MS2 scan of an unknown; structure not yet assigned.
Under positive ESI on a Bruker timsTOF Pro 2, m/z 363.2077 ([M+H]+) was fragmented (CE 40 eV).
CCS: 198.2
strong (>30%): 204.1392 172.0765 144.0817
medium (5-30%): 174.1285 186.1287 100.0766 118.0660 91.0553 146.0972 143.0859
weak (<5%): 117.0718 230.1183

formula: C23H26N2O2
smiles: c1ccccc1C1CCN(Cc2cc(-c3ccc(C)cc3)no2)CC1CO
name: [(3R,4R)-1-{[3-(4-methylphenyl)-1,2-oxazol-5-yl]methyl}-4-phenylpiperidin-3-yl]methanol
